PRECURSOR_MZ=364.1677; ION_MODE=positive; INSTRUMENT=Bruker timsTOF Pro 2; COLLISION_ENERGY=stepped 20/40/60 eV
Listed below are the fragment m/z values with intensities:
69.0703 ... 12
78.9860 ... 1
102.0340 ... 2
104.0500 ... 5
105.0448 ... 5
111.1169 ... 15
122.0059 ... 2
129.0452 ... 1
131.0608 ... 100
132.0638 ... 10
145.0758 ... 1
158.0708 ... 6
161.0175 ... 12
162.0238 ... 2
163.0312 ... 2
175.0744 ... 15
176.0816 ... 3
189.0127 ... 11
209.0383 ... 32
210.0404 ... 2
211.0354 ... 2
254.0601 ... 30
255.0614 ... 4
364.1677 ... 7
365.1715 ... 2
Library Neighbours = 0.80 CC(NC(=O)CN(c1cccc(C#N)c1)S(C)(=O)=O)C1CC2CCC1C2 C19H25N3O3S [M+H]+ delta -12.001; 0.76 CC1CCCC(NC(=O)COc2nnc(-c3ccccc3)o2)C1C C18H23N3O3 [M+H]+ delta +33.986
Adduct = [M+H]+
Candidate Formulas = C21H21F4N (-1.6 ppm), C18H25N3O3S (-3.4 ppm), C12H24F3N3O6 (-3.6 ppm); 66 CHNOPSFCl formulas within 10 ppm
Formula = C18H25N3O3S
Fragments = 189.0127 C9H5N2OS+; 161.0175 C8H5N2S+; 158.0708 C9H8N3+; 131.0608 C8H7N2+; 111.1169 C8H15+; 104.0500 C7H6N+; 69.0703 C5H9+
Groups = amide; aniline nitrogen; nitrile; sulfonamide; benzene ring; long alkyl chain
Smiles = CS(=O)(=O)N(CC(=O)NC1CCCCCCC1)c1cccc(C#N)c1
